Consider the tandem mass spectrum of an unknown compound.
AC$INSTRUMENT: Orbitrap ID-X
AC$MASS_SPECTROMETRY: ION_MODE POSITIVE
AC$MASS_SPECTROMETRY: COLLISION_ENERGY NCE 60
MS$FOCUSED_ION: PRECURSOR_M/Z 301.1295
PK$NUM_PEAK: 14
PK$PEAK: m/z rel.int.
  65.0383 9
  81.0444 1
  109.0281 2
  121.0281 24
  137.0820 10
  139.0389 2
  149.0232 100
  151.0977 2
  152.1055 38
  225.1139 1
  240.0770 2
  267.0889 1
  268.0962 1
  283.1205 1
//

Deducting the [M+H]+ adduct from the precursor gives 301.1295 - 1.0073 = 300.1222 Da.
A 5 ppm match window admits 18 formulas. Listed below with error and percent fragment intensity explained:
C15H16N4O3 -0.1 ppm, 99%
C13H18F2N4S +0.7 ppm, 85%
C10H17ClN8O +2.8 ppm, 96%
C10H19F3N4OS -3.1 ppm, 80%
C12H17FN4O4 -3.9 ppm, 99%
Rather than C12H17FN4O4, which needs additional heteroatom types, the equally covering C15H16N4O3 is selected (-0.1 ppm, RDBE 10).
Explained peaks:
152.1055 C7H12N4+, loss of C8H5O3
149.0232 C8H5O3+, loss of C7H12N4
137.0820 C6H9N4+, loss of C9H8O3
121.0281 C7H5O2+, loss of C8H12N4O
65.0383 C5H5+, loss of C10H12N4O3
Structural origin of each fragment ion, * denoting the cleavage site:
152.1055 *NCc1ccnc(N(C)C)n1
149.0232 *C(=O)c1ccc2c(c1)OCO2
121.0281 *c1ccc2c(c1)OCO2
Hence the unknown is CN(C)c1nccc(CNC(=O)c2ccc3c(c2)OCO3)n1, corresponding to C15H16N4O3.
